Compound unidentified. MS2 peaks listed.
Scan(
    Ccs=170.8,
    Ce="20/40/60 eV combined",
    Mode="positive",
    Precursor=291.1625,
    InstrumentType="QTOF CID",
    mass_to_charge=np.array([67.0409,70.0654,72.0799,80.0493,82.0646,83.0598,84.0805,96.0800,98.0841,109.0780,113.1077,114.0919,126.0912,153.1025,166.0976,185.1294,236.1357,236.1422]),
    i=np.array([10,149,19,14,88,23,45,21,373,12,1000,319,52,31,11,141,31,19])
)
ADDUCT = [M+H]+
NEUTRAL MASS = 290.1543
PRECURSOR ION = C15H20FN4O+
FRAGMENTS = 113.1077 C6H13N2+, 98.0841 C5H10N2+, 70.0654 C4H8N+
FORMULA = C15H19FN4O
RDBE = 8
GROUPS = secondary amine; tertiary amine; benzene ring; piperazine; aryl fluoride
SMILES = Cc1cc(-c2noc(CN3CCNC(C)C3)n2)ccc1F
